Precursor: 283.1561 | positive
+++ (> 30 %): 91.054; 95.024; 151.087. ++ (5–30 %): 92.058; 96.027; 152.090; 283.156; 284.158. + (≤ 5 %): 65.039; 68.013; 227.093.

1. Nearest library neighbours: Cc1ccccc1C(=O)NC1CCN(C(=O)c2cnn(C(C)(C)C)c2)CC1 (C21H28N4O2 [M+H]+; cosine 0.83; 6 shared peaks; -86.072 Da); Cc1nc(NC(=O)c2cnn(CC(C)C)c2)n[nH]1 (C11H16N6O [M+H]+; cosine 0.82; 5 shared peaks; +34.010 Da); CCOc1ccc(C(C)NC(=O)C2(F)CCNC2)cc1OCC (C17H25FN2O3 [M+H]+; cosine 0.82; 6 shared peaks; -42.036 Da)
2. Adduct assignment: [M+H]+
3. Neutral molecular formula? C16H18N4O
4. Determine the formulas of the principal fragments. 227.093 C12H11N4O+, 91.054 C7H7+
5. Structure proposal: CC(C)Cn1cc(-c2nc(Cc3ccccc3)no2)cn1
6. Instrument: Bruker timsTOF Pro 2
7. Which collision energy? 20/40/60 eV combined
8. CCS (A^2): 171.2
